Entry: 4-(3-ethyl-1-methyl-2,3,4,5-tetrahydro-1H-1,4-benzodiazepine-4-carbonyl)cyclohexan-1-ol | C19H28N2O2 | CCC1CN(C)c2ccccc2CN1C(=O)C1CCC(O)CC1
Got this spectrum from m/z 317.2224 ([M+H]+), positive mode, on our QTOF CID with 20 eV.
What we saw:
81.0700	4
174.1286	65
190.1471	5
191.1549	25
196.1339	7
198.1496	91
317.2229	100
